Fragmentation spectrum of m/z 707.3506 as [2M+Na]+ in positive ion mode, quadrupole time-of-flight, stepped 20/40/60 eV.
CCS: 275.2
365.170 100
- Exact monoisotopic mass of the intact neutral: 342.1804
- Which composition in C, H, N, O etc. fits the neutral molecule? C17H22N6O2
- Ion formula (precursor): C34H44N12NaO4+
